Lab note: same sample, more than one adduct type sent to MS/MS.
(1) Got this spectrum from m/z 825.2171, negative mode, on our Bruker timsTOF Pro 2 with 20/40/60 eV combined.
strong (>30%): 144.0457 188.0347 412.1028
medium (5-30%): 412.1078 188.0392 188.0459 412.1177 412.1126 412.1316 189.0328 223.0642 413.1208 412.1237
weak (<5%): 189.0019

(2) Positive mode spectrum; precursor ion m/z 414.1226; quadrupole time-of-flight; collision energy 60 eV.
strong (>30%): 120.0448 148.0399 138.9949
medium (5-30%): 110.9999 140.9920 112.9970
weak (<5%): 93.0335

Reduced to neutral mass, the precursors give 413.1122 from 825.2171 as [2M-H]-, 413.1153 from 414.1226 as [M+H]+.
{"formula": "C21H20ClN3O4", "fragments": "from the [M+H]+ precursor, 148.0399 C8H6NO2+, 138.9949 C7H4ClO+, 120.0448 C7H6NO+, 110.9999 C6H4Cl+", "smiles": "C1(=O)Nc2ccccc2OC1CC(=O)N1CCN(C(=O)c2cccc(Cl)c2)CC1", "name": "2-{2-[4-(3-chlorobenzoyl)piperazin-1-yl]-2-oxoethyl}-3,4-dihydro-2H-1,4-benzoxazin-3-one"}
